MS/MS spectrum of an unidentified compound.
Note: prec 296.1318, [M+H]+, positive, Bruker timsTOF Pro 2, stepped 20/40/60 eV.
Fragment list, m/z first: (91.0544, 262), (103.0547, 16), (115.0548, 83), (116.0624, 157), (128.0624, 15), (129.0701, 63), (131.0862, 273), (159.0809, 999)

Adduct [M+H]+ -> M = 296.1318 - 1.0073 = 295.1245 Da
Formula: C15H21NO3S, +1.0 ppm, RDBE 6 (one of 22 candidates at 10 ppm).
Main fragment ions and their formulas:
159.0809 C11H11O+, loss of C4H11NO2S
131.0862 C10H11+, loss of C5H11NO3S
116.0624 C9H8+, loss of C6H14NO3S
115.0548 C9H7+, loss of C6H15NO3S
91.0544 C7H7+, loss of C8H15NO3S; benzyl/tropylium
Substructures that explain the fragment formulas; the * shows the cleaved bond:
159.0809 *C(=O)c1ccc(C)c2c1CCC2
131.0862 *c1ccc(C)c2c1CCC2
116.0624 *c1ccc(*)c2c1CCC2
115.0548 *c1ccc(*)c2c1CCC2
Verdict: CCS(=O)(=O)CCNC(=O)c1ccc(C)c2c1CCC2 (formula C15H21NO3S).
